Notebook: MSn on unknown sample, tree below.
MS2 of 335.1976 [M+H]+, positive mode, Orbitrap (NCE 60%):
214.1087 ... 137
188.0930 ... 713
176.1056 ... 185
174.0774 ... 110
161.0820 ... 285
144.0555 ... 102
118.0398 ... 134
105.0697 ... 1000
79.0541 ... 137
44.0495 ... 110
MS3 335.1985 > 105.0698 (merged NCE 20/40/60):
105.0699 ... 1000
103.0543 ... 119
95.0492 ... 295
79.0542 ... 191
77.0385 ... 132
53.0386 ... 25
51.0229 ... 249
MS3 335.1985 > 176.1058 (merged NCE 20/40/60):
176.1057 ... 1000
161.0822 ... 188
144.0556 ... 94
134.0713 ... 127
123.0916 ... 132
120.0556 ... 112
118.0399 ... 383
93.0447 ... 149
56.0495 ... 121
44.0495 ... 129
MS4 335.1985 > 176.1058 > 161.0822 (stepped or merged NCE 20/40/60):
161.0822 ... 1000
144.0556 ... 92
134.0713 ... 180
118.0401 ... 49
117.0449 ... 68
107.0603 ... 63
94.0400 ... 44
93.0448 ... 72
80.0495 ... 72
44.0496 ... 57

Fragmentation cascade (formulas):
C19H23N6+ -(C11H14N6)-> C8H9+
C19H23N6+ -(C10H11N2)-> C9H12N4+ -(CH3)-> C8H9N4+
Formula	C19H22N6
Smiles	c1ccc(CCN2CCN(c3cc(-n4ccnc4)ncn3)CC2)cc1
